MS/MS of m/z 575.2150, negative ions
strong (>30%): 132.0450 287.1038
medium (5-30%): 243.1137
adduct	[2M-H]-
neutral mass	288.1110
formula	C15H16N2O4
fragments	287.1038 C15H15N2O4-, 243.1137 C14H15N2O2-, 132.0450 C8H6NO-
smiles	Cc1ccc2oc(C(=O)N3CCCC(C(=O)O)C3)cc2n1
instrument	Bruker timsTOF Pro 2
collision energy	stepped 20/40/60 eV
ccs	229.0
